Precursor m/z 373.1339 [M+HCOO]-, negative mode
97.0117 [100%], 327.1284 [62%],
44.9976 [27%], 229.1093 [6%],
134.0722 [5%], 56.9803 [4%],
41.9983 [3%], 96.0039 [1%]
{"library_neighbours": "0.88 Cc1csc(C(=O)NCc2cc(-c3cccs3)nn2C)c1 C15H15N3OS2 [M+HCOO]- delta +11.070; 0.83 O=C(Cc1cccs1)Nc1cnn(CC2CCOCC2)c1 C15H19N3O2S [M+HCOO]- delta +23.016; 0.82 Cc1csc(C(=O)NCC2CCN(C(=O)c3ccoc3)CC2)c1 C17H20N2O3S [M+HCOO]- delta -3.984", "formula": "C17H20N4OS", "fragments": "327.1284 C17H19N4OS-, 229.1093 C12H13N4O-, 134.0722 C7H8N3-, 97.0117 C5H5S-, 41.9983 CNO-", "smiles": "Cc1ccc(C(=O)NC2CCN(c3ncnc4c3CCC4)C2)s1", "name": "N-(1-{5H,6H,7H-CYCLOPENTA[D]PYRIMIDIN-4-YL}PYRROLIDIN-3-YL)-5-METHYLTHIOPHENE-2-CARBOXAMIDE", "instrument": "Orbitrap ID-X, MSn scans merged into one pseudo-MS2", "collision_energy": "merged NCE 15/20/40/60"}
